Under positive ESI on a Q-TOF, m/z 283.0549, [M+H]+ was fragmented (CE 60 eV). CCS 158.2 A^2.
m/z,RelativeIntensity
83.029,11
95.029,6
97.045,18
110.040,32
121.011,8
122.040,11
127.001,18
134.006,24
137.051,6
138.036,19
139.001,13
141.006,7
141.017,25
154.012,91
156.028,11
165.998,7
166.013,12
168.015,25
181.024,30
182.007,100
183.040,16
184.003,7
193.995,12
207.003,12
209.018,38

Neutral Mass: 282.0474
Fragments: 209.018 C9H6FN2OS+, 181.024 C8H6FN2S+, 154.012 C7H5FNS+
Neutral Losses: C3H6O2 (C3H6O2 (methyl acetate or propionic acid)) to 209.018
Formula: C12H11FN2O3S
Rdbe: 8
Name: 2-[(5-fluoro-4-methyl-1,3-benzothiazol-2-yl)carbamoyl]-2-methylacetic acid
Smiles: Cc1c(F)ccc2sc(NC(=O)C(C)C(=O)O)nc12
